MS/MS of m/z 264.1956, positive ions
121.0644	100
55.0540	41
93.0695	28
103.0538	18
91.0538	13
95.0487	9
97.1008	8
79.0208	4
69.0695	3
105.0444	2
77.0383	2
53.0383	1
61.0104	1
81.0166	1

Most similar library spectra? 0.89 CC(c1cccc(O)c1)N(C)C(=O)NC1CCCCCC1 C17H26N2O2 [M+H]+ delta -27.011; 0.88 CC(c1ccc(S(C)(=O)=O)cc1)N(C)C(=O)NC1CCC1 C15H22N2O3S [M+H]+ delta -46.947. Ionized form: [M+H]+. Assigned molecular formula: C16H25NO2. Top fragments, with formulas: 121.0644 C8H9O+, 93.0695 C7H9+, 55.0540 C4H7+. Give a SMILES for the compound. NCCC(O)c1cccc(OCC2CCCCC2)c1. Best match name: Emixustat. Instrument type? Orbitrap ID-X. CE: NCE 60%.
